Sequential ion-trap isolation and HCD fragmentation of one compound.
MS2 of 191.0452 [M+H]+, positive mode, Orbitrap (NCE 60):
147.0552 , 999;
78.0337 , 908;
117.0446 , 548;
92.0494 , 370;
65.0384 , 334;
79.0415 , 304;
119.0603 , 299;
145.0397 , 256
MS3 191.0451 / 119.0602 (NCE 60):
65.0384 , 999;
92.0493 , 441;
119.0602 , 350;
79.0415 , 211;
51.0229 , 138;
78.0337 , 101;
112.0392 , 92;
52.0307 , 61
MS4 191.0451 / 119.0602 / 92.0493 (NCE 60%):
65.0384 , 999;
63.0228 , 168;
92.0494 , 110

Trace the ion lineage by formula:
C9H7N2O3+, minus C2O3 gives C7H7N2+, minus CHN gives C6H6N+
Proposed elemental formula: C9H6N2O3
What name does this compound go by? 4-HYDROXY-1,6-NAPHTHYRIDINE-3-CARBOXYLIC ACID
Please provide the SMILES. O=C(O)c1c[nH]c2ccncc2c1=O
